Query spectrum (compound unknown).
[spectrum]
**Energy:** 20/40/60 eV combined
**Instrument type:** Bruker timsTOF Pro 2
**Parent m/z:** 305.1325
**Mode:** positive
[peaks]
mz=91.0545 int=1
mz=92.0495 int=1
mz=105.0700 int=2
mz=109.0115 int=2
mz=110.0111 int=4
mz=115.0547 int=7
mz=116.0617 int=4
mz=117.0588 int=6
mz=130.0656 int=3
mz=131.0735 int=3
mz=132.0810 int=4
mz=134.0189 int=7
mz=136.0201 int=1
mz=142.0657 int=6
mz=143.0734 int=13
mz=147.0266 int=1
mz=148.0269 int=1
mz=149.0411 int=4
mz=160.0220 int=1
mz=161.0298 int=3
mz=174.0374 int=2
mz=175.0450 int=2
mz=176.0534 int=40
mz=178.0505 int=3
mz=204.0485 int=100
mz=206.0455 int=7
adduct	[M+H]+
formula	C16H20N2O2S
smiles	Cc1sc(-n2cccc2)c(C(=O)NC2CCOCC2)c1C
